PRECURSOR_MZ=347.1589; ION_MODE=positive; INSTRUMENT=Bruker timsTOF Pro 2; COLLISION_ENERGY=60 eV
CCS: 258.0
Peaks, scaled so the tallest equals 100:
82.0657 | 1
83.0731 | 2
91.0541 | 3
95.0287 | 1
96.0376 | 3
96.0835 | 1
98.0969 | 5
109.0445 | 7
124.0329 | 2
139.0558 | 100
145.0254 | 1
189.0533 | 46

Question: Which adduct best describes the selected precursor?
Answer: [M+H]+
Question: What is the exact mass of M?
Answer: 346.1504
Question: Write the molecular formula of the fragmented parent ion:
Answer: C16H22F3N2O3+
Question: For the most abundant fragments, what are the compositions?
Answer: 189.0533 C9H8F3O+; 98.0969 C6H12N+
Question: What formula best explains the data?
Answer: C16H21F3N2O3
Question: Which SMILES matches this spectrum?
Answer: COc1ccc(C(NC(=O)N2CCC(C(C)O)C2)C(F)(F)F)cc1
